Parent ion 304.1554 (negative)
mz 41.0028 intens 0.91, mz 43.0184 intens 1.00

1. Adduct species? [M-H]-
2. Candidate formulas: C17H23NO4 (-0.1 ppm), C15H25F2NOS (+0.6 ppm), C12H24ClN5O2 (+2.7 ppm), C18H24FNS (+4.4 ppm); 11 CHNOPSFCl formulas within 5 ppm
3. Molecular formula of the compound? C17H23NO4
4. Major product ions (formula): 43.0184 C2H3O-, 41.0028 C2HO-
5. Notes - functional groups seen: carboxylic acid; amide; benzene ring
6. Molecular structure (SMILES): c1(CN(CCC)C(=O)C2CCC(C(=O)O)O2)ccc(C)cc1
7. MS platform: Orbitrap ID-X
8. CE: NCE 60%
